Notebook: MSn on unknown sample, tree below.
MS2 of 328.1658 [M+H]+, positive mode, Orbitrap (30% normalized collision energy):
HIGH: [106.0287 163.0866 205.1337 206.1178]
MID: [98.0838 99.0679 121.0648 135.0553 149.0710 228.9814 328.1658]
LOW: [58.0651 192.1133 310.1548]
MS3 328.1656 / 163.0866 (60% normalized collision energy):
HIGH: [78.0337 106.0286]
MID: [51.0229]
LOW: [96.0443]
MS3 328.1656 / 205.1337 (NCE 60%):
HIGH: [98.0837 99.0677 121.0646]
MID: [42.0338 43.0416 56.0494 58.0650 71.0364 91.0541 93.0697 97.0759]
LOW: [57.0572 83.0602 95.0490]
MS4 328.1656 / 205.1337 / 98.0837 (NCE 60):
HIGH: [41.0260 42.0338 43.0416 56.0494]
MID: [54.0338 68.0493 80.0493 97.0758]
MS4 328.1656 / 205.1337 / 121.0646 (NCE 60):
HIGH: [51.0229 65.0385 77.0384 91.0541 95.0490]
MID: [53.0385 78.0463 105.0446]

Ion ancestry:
C18H22N3O3+, minus C9H11NO2 gives C9H11N2O+
C18H22N3O3+, minus C6H5NO2 gives C12H17N2O+, minus C7H7O gives C5H10N2+
C18H22N3O3+, minus C6H5NO2 gives C12H17N2O+, minus C4H8N2 gives C8H9O+
FORMULA: C18H21N3O3
SMILES: Cc1ccc(OCC(=O)NCCCNC(=O)c2cccnc2)cc1
